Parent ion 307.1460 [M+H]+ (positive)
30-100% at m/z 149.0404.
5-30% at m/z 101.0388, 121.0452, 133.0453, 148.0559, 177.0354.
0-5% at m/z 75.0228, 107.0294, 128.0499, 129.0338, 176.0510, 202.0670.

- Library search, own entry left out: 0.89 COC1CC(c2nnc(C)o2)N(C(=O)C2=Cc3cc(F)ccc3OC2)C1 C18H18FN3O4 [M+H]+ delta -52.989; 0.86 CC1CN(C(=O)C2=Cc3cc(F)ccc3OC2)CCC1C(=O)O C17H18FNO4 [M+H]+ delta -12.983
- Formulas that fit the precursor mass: C16H19FN2O3 (+2.5 ppm), C14H24FO4P (-2.9 ppm), C16H22N2O2S (-4.8 ppm), C16H19F5 (-6.4 ppm), C11H19F5N2O2 (+6.7 ppm); 32 CHNOPSFCl formulas within 10 ppm
- State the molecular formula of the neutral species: C16H19FN2O3
- Any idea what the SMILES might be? O=C(NCCN1CCOCC1)C1=Cc2cc(F)ccc2OC1
- Instrument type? Bruker timsTOF Pro 2
- Which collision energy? 60 eV
- CCS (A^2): 174.4
